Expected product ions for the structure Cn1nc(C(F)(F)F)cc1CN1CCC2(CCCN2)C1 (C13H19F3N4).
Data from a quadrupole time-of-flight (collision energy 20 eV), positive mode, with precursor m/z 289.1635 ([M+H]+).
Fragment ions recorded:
"Ion m/z","INTENSITY","annotation"
"289.164","100","C13H20F3N4+"
"287.148","2",""
"272.138","5","C13H17F3N3+"
"261.132","3","C11H16F3N4+"
"249.150","3","C13H18FN4+"
"192.075","6","C7H9F3N3+"
"163.049","14","C6H6F3N2+"
"110.097","74","C7H12N+"
"109.089","2",""
"98.097","8","C6H12N+"
